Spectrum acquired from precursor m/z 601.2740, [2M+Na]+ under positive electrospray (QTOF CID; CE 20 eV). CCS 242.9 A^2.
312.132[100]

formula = C15H19N3O3
fragments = 312.132 C15H19N3NaO3+
